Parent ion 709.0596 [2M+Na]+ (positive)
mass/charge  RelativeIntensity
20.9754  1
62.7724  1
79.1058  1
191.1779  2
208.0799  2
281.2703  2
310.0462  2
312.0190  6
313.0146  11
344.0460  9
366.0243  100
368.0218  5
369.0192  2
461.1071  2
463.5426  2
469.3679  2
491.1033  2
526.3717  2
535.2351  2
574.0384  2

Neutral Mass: 343.0348
Formula: C14H14FNO4S2
Instrument: Bruker timsTOF Pro 2
Collision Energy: 40 eV
Ccs: 238.3
